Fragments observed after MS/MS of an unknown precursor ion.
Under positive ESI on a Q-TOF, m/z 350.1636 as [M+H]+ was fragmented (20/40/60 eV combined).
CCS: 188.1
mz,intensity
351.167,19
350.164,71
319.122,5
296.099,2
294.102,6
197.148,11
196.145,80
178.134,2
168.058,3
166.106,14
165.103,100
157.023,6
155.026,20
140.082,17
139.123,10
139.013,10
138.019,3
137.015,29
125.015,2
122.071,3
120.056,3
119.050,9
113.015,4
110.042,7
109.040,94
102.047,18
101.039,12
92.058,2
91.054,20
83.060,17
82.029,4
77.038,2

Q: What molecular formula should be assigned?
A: C18H24ClN3O2
Q: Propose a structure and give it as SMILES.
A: Cc1c(C(=O)N(C)C(CO)c2ccc(Cl)cc2)cnn1CC(C)C
